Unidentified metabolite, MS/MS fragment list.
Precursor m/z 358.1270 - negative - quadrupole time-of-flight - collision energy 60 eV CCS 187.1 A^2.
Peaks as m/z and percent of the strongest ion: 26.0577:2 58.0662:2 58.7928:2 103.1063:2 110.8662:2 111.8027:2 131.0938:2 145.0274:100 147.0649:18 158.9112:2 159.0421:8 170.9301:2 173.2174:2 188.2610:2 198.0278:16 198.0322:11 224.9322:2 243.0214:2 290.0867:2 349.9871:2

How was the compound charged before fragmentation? [M-H]-
Proposed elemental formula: C17H20F3NO4
Structure, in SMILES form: CC(CC(=O)N1CCOC(CC(=O)O)C1)c1ccccc1C(F)(F)F
What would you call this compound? 2-(4-{3-[2-(trifluoromethyl)phenyl]butanoyl}morpholin-2-yl)acetic acid
